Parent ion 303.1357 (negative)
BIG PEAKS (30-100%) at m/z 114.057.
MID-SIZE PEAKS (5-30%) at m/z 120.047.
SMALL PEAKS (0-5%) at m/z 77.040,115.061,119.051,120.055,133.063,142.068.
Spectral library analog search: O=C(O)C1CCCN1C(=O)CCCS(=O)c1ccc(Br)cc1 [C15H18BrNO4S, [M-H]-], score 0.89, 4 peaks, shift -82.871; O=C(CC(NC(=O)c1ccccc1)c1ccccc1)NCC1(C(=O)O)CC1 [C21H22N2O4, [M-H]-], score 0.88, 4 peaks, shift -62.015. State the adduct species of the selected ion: [M-H]-. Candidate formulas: C16H20N2O4 (+2.2 ppm), C12H24F3O3P (+4.8 ppm), C11H21ClN6O2 (+5.0 ppm); 29 CHNOPSFCl formulas within 10 ppm. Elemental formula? C16H20N2O4. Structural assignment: O=C(CCCNC(=O)c1ccccc1)NC(C(=O)O)C1CC1. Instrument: Bruker timsTOF Pro 2. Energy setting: 60 eV. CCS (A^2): 173.5.
